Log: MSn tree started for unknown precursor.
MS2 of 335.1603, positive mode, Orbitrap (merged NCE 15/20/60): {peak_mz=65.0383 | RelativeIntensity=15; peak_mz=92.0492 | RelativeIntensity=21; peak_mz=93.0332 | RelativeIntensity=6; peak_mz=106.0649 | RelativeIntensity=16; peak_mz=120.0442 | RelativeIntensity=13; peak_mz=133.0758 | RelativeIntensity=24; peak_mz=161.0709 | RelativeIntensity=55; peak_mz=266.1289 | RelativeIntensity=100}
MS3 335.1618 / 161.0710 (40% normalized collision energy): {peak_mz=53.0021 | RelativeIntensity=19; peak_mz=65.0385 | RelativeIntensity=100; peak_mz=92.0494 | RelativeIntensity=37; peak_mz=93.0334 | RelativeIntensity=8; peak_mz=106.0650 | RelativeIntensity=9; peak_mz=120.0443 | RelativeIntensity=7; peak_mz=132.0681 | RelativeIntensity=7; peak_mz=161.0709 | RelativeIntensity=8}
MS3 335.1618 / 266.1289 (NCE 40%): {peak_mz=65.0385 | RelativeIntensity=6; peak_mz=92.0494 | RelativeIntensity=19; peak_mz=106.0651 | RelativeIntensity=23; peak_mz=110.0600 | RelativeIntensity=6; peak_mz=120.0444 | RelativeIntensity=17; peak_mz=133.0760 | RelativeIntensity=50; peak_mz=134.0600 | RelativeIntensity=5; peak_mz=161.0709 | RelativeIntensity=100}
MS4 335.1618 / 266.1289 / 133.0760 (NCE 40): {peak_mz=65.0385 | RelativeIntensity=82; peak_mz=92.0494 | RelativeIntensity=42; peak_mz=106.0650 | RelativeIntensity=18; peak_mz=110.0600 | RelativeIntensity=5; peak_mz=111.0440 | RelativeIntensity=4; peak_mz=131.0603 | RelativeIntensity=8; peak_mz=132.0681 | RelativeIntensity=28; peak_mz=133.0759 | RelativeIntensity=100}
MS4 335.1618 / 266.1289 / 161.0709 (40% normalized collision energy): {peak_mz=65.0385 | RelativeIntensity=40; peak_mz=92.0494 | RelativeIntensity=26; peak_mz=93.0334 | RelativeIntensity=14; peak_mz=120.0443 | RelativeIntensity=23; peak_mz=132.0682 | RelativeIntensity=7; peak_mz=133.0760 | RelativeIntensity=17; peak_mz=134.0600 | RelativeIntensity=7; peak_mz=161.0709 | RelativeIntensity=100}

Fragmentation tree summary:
C18H19N6O+, minus C9H10N4 gives C9H9N2O+
C18H19N6O+, minus C2H3N3 gives C16H16N3O+, minus C8H7NO gives C8H9N2+
C18H19N6O+, minus C2H3N3 gives C16H16N3O+, minus C7H7N gives C9H9N2O+
Adduct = [M+H]+
Formula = C18H18N6O
Smiles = Cc1ncc(C(=O)Nc2ccc(Cn3cncn3)cc2)c(C2CC2)n1
